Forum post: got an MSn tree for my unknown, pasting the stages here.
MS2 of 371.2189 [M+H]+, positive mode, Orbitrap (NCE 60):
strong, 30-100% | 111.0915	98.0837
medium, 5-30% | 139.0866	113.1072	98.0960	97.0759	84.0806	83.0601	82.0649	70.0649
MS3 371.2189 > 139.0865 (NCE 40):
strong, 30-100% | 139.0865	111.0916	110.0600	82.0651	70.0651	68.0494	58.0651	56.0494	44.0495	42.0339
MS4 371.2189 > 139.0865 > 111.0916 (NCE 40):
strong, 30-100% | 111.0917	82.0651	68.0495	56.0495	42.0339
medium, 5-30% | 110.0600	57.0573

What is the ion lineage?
C19H27N6O2+ -(C12H16N4O)-> C7H11N2O+ -(CO)-> C6H11N2+
formula: C19H26N6O2
smiles: O=C(CN1CCN(Cc2nc(-c3ccccn3)no2)CC1)N1CCCCC1
